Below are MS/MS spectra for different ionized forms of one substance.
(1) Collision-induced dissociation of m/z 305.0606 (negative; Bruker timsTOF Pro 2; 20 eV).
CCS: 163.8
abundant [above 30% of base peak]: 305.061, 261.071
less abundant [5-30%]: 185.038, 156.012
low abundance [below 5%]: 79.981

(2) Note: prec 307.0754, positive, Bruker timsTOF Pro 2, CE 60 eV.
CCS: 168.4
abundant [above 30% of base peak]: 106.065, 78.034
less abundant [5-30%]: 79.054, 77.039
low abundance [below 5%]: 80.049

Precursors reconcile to 306.0679 from 305.0606 as [M-H]-; 306.0681 from 307.0754 as [M+H]+.
Top-ranked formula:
C14H14N2O4S
Write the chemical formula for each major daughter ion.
from the [M-H]- precursor, 261.071 C13H13N2O2S-, 185.038 C7H9N2O2S-, 156.012 C6H6NO2S-
Translate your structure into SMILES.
CC(NS(=O)(=O)c1cccc(C(=O)O)c1)c1ccccn1
